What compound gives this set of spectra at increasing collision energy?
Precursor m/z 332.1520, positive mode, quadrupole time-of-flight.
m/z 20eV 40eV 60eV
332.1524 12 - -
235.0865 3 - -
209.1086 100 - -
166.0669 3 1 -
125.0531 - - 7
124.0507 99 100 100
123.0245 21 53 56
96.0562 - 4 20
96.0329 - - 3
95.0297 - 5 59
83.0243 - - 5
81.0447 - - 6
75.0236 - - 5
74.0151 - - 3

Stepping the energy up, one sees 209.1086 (C11H14FN2O+) lose its lead to 124.0507 (C5H6N3O+).
adduct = [M+H]+
fragments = 209.1086 C11H14FN2O+, 124.0507 C5H6N3O+, 123.0245 C7H4FO+, 96.0562 C4H6N3+, 95.0297 C6H4F+
formula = C16H18FN5O2
name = 4-(4-fluorobenzoyl)-N-(1-methyl-1H-pyrazol-5-yl)piperazine-1-carboxamide
smiles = Cn1nccc1NC(=O)N1CCN(C(=O)c2ccc(F)cc2)CC1
